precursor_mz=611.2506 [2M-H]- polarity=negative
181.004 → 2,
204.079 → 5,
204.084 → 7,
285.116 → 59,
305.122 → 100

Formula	C15H16F2N4O
Smiles	O=C(NCc1nnc[nH]1)C1(c2ccc(F)cc2F)CCCC1
Instrument	Bruker timsTOF Pro 2
Collision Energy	20 eV
Ccs	231.6
